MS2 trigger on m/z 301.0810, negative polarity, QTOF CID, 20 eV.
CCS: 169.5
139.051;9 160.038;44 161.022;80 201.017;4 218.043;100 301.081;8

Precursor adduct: [M-H]-. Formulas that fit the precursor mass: C13H13F3N2O3 (+1.5 ppm), C16H15FN2OS (-2.1 ppm), C10H23ClN2O2S2 (-2.2 ppm), C8H14ClF3N6O (+4.3 ppm), C15H14N2O5 (-6.6 ppm); 52 CHNOPSFCl formulas within 10 ppm. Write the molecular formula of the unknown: C13H13F3N2O3. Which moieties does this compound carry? amide, imide, urea, benzene ring, trifluoromethyl. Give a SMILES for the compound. O=C(COc1cccc(C(F)(F)F)c1)NC(=O)NC1CC1.
